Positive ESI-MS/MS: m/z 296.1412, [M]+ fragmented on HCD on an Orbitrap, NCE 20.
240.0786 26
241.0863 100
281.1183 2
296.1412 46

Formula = C19H20O3
Class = Organoheterocyclic compounds > Benzofurans > Dibenzofurans
Smiles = Cc1c(CC=C(C)C)c(O)cc2oc3cc(C)cc(O)c3c12
